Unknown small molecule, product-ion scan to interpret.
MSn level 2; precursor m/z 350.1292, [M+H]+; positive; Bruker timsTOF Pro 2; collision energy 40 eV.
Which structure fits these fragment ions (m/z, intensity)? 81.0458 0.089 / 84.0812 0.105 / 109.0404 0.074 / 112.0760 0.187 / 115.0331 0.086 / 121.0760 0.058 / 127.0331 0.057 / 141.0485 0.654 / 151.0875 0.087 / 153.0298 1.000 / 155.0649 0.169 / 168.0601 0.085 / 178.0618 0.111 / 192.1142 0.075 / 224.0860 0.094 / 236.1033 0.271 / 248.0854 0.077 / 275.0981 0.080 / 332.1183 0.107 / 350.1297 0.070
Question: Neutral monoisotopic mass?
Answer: 349.1209
Question: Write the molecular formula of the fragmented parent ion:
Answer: C15H20N5O3S+
Question: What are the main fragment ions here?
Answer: 332.1183 C15H18N5O2S+, 236.1033 C11H14N3O3+, 178.0618 C8H8N3O2+, 155.0649 C7H11N2S+, 153.0298 C6H5N2O3+, 141.0485 C6H9N2S+, 112.0760 C6H10NO+, 84.0812 C5H10N+
Question: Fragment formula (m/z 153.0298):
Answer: C6H5N2O3+
Question: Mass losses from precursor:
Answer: H2O (water) to 332.1183
Question: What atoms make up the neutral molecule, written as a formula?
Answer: C15H19N5O3S
Question: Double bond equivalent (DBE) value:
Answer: 9
Question: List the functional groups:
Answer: carboxylic acid; amide; aniline nitrogen; piperazine; pyrazole; thiazole
Question: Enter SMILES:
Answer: c1c(C(=O)O)nn(C)c1C(=O)N1CCN(c2nc(C)cs2)C(C)C1
